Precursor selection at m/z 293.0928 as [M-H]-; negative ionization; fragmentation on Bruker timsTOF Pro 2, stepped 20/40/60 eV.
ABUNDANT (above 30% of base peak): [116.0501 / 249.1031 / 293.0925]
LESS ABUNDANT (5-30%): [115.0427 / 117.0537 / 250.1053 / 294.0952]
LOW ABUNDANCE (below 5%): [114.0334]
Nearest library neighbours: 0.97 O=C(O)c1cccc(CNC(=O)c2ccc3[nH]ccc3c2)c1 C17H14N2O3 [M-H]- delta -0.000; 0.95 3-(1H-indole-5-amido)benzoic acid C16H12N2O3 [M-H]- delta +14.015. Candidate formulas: C17H14N2O3 (-1.2 ppm), C12H15ClN6O (+1.7 ppm), C14H15FN2O4 (-5.1 ppm), C9H18F4N2O2S (-8.3 ppm), C15H11FN6 (-9.7 ppm); 40 CHNOPSFCl formulas within 10 ppm. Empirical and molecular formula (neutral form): C17H14N2O3. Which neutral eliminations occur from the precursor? CO2 (carbon dioxide) to 249.1031. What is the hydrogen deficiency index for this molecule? 12. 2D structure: Cc1ccc(C(=O)O)cc1NC(=O)c1ccc2cc[nH]c2c1. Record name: 3-(1H-indole-6-amido)-4-methylbenzoic acid.
